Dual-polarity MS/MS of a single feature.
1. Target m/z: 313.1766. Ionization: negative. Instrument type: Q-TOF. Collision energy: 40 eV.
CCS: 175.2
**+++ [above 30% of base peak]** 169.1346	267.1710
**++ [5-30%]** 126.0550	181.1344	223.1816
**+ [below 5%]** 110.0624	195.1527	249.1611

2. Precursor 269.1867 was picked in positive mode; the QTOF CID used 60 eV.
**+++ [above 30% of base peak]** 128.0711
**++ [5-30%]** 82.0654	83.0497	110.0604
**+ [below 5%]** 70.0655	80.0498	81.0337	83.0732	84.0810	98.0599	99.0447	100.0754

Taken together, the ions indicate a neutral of 268.1784 from 313.1766 as [M+HCOO]-, 268.1794 from 269.1867 as [M+H]+.
1. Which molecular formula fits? C14H24N2O3
2. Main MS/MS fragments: from the [M+HCOO]- precursor, 267.1710 C14H23N2O3-, 223.1816 C13H23N2O-, 181.1344 C10H17N2O-, 169.1346 C9H17N2O-, 126.0550 C6H8NO2-
3. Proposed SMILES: O=C(CN1CCC(C(=O)O)C1)NC1CCCCCC1
